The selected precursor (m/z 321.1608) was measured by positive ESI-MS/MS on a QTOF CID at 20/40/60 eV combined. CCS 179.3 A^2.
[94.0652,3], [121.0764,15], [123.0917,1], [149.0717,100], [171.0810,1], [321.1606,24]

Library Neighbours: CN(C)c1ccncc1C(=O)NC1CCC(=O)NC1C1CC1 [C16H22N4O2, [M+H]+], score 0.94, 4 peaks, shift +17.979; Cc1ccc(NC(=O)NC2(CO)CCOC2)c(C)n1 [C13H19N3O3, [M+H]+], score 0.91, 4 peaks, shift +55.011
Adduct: [M+H]+
Neutral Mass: 320.1525
Formula: C20H20N2O2
Smiles: Cc1ccnc(C)c1NC(=O)Cc1coc2cc3c(cc12)CCC3
